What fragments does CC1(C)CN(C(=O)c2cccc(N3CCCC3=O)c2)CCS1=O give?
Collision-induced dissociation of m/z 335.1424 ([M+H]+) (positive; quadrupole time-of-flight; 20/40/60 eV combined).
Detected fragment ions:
ProductMz	int (%)	label
188.0713	100	C11H10NO2+
160.0767	52	C10H10NO+
259.1444	20	C15H19N2O2+
130.0693	20	C6H12NS+
335.1428	16	C17H23N2O3S+
117.0624	11	C5H11NS+
317.1324	11	C17H21N2O2S+
132.0453	8	C8H6NO+
104.0504	7	C7H6N+
115.0550	6	C9H7+
132.0815	6	C9H10N+
91.0550	2
Collision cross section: 175.6
